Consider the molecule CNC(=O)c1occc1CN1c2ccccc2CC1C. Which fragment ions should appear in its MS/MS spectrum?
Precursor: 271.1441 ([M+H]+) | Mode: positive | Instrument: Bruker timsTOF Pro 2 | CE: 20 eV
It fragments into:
       m/z  rel_int %        Ion
  109.0287          3    C6H5O2+
  118.0656          7     C8H8N+
  132.0812         13    C9H10N+
  133.0891         24    C9H11N+
  138.0556         23   C7H8NO2+
  146.0973          4   C10H12N+
  212.1080          2  C14H14NO+
  214.1237         16  C14H16NO+
  240.1025         59 C15H14NO2+
  271.1448        100 C16H19N2O2+
Ion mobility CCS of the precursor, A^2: 158.6
